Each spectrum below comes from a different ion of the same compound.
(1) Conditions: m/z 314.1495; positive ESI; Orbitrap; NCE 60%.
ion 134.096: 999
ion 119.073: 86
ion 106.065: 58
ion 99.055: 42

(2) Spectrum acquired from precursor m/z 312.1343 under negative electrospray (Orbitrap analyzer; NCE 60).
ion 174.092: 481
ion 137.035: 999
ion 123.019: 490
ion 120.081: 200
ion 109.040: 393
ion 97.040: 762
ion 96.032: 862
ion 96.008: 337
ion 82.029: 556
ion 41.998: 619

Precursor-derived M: 313.1422 from 314.1495 as [M+H]+; 313.1416 from 312.1343 as [M-H]-.
Write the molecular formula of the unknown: C17H19N3O3. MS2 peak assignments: from the [M-H]- precursor, 137.035 C6H5N2O2-; 97.040 C4H5N2O-; 96.032 C4H4N2O-; 82.029 C4H4NO-; 41.998 CNO-. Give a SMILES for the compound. CCc1ccc(N2CC(C(=O)Nc3cc(C)on3)CC2=O)cc1.
